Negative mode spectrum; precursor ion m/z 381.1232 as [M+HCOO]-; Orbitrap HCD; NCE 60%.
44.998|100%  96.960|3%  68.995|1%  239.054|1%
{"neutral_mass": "336.1256", "formula": "C15H20N4O3S", "smiles": "CS(=O)(=O)c1cccc(OCc2cn(C3CCNCC3)nn2)c1"}
